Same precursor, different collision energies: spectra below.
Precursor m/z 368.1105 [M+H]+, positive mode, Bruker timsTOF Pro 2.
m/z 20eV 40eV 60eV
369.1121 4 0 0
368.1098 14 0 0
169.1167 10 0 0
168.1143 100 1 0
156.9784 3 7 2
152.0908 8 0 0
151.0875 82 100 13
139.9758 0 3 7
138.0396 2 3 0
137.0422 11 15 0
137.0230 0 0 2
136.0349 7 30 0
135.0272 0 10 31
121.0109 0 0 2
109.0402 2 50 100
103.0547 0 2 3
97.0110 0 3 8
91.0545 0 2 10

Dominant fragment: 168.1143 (C8H14N3O+) at low energy, 109.0402 (C5H5N2O+) at high energy.
Main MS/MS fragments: 168.1143 C8H14N3O+; 151.0875 C8H11N2O+; 137.0422 C8H9S+; 136.0349 C8H8S+; 135.0272 C8H7S+; 109.0402 C5H5N2O+. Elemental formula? C16H21N3O3S2. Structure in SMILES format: Cc1cc(C(=O)NC2CC(C)S(=O)(=O)c3sccc32)nn1C(C)C.
